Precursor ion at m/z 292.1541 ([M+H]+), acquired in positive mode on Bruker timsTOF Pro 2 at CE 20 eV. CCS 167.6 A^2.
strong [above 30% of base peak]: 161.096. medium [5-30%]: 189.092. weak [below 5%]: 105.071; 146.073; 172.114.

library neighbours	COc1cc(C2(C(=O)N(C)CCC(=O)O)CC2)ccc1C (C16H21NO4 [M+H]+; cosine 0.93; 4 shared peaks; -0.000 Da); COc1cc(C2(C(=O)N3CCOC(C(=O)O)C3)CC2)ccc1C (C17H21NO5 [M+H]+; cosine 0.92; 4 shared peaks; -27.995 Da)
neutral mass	291.1471
candidate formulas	C16H21NO4 (-0.8 ppm), C11H21F4NO3 (+3.7 ppm), C17H22FNS (+3.9 ppm); 16 CHNOPSFCl formulas within 10 ppm
formula	C16H21NO4
smiles	COc1cc(C2(C(=O)N(C)C(C)C(=O)O)CC2)ccc1C
